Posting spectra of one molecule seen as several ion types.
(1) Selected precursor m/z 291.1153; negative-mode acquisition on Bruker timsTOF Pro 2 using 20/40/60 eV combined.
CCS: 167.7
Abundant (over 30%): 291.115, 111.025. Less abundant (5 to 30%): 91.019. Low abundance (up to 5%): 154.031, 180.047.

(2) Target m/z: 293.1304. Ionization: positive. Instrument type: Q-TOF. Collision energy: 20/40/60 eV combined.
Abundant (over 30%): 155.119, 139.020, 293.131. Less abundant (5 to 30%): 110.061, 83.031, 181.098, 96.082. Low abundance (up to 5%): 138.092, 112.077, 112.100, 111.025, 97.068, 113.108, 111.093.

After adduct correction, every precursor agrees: 292.1226 from 291.1153 as [M-H]-; 292.1231 from 293.1304 as [M+H]+.
formula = C15H17FN2O3
fragments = from the [M-H]- precursor, 154.031 C7H5FNO2-, 111.025 C6H4FO-, 91.019 C6H3O-
smiles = c1ccc(O)c(C(=O)NCCCc2c(C)noc2C)c1F
name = N-[3-(3,5-dimethyl-1,2-oxazol-4-yl)propyl]-2-fluoro-6-hydroxybenzamide
